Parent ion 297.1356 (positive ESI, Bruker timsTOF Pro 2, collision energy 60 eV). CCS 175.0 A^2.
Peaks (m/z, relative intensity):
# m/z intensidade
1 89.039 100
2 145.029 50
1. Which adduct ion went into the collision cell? [M+H]+
2. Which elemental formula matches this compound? C16H16N4O2
3. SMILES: CCc1nnc2n1CCN(C(=O)c1cc3ccccc3o1)C2
